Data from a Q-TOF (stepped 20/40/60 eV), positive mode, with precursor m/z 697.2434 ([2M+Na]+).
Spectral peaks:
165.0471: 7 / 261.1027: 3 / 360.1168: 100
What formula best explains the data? C16H20FN3O2S.
